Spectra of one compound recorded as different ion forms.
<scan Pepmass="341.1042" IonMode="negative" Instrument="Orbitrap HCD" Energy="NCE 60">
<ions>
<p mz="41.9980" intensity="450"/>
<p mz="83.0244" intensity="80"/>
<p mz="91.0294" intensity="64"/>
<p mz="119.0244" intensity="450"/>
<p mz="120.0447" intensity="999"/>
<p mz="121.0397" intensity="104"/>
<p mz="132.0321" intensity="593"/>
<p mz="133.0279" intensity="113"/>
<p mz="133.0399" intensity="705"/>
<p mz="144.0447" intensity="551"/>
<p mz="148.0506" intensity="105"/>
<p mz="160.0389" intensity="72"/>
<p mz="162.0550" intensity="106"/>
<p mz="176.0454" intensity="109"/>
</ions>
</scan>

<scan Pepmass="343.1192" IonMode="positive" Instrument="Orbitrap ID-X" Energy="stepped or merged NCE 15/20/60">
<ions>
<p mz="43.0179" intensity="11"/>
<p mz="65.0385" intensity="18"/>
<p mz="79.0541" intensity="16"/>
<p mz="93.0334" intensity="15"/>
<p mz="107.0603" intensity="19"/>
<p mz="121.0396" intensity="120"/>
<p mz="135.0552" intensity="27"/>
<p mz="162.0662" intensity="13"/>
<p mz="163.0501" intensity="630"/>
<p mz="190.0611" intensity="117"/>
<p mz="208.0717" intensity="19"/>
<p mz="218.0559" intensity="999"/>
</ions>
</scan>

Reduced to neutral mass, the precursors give 342.1115 from 341.1042 as [M-H]-, 342.1119 from 343.1192 as [M+H]+.
{"formula": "C17H15FN4O3", "fragments": "from the [M+H]+ precursor, 218.0559 C10H8N3O3+; 190.0611 C9H8N3O2+; 121.0396 C6H5N2O+", "smiles": "Cc1ccc(F)c(NC(=O)Cn2cc(-c3nnc(C)o3)ccc2=O)c1", "name": "N-(2-FLUORO-5-METHYLPHENYL)-2-[5-(5-METHYL-1,3,4-OXADIAZOL-2-YL)-2-OXO-1,2-DIHYDROPYRIDIN-1-YL]ACETAMIDE"}
